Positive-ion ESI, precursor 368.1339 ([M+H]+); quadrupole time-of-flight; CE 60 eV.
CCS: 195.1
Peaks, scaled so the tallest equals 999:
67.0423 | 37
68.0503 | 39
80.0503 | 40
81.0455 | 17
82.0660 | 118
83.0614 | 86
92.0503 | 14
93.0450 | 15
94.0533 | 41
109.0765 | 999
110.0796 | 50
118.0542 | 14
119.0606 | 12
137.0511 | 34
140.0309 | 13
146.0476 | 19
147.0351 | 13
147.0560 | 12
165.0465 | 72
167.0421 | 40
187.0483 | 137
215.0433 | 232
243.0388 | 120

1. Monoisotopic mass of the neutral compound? 367.1256
2. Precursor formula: C16H17F3N5O2+
3. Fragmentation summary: 215.0433 C9H6F3N2O+; 187.0483 C8H6F3N2+; 109.0765 C6H9N2+
4. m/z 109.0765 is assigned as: C6H9N2+
5. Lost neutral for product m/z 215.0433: C7H11N3O
6. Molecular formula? C16H16F3N5O2
7. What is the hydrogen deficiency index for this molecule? 10
8. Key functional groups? amide; benzene ring; imidazole; pyrazole; trifluoromethyl
9. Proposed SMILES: CC(NC(=O)c1ccc2c(c1)[nH]c(=O)n2CC(F)(F)F)c1cnn(C)c1
